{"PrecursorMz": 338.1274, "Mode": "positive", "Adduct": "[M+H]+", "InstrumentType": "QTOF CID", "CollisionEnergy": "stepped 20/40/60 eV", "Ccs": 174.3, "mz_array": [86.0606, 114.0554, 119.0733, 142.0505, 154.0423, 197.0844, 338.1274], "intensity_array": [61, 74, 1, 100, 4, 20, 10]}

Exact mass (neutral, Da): 337.1193. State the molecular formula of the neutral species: C16H20ClN3O3. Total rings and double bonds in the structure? 8. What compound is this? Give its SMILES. O=C(CN1CCOCC1=O)N1CCN(c2cccc(Cl)c2)CC1.
